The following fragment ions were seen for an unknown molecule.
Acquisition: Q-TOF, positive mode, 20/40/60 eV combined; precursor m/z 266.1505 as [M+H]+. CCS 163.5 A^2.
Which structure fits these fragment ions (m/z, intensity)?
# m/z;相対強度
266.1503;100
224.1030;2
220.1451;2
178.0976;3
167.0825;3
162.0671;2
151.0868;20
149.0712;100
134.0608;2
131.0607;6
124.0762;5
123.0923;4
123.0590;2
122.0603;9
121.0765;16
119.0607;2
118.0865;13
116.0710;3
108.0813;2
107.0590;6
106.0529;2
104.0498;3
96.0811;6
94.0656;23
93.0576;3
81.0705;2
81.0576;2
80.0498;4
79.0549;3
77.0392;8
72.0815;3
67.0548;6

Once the [M+H]+ adduct is accounted for, M = 266.1505 - 1.0073 = 265.1432 Da.
Formula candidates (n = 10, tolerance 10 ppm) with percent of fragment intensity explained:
C13H19N3O3 +2.2 ppm, 97%
C11H21F2N3S +3.0 ppm, 22%
C7H20N7O2P +6.1 ppm, 83%
C11H16FN7 -7.2 ppm, 37%
C13H19F4N -8.1 ppm, 22%
The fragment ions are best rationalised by C13H19N3O3 (delta +2.2 ppm, RDBE 6).
Breaking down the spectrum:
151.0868 C8H11N2O+, loss of C5H9NO2
149.0712 C8H9N2O+, loss of C5H11NO2
131.0607 C8H7N2+, loss of C5H13NO3
123.0923 C7H11N2+, loss of C6H9NO3
121.0765 C7H9N2+, loss of C6H11NO3
118.0865 C5H12NO2+, loss of C8H8N2O
107.0590 C6H7N2+, loss of C7H13NO3
104.0498 C7H6N+, loss of C6H14N2O3
80.0498 C5H6N+, loss of C8H14N2O3
The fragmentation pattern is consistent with C(=O)(O)CN(CCC)C(=O)c1cncnc1C(C)C, formula C13H19N3O3.
